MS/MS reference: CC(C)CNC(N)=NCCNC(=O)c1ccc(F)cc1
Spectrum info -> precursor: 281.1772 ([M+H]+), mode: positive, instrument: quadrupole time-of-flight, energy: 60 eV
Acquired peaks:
```text
166.0677 = 5;
123.0248 = 100;
113.0404 = 2;
95.0297 = 89;
75.0234 = 9;
74.0159 = 5
```
